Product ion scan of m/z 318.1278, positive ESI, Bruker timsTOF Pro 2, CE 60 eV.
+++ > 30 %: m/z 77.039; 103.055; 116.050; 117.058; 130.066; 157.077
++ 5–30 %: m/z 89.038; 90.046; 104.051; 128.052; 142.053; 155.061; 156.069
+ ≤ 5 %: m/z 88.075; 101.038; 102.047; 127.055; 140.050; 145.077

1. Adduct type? [M+H]+
2. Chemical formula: C16H19N3O2S
3. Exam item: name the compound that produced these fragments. 1-(morpholin-4-yl)-2-{[(1-phenyl-1H-pyrazol-3-yl)methyl]sulfanyl}ethan-1-one
4. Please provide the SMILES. O=C(CSCc1ccn(-c2ccccc2)n1)N1CCOCC1
